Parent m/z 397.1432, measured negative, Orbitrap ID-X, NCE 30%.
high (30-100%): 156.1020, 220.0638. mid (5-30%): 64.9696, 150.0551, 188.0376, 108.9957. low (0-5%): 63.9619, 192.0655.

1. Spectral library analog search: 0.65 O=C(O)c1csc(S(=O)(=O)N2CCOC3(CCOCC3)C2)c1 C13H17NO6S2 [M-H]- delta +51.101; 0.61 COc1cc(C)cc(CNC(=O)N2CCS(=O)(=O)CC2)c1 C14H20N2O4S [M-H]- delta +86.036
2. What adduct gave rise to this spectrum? [M-H]-
3. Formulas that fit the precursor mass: C18H26N2O6S (-1.7 ppm), C13H25Cl2FN8O (-1.9 ppm), C14H28ClFN6S2 (+3.9 ppm); 68 CHNOPSFCl formulas within 5 ppm
4. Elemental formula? C18H26N2O6S
5. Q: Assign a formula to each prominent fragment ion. 220.0638 C8H14NO4S-, 188.0376 C7H10NO3S-, 156.1020 C8H14NO2-, 150.0551 C8H8NO2-, 64.9696 HO2S-, 63.9619 O2S-
6. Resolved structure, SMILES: CCOC(=O)C1CCN(S(=O)(=O)CCNC(=O)c2ccc(OC)cc2)CC1
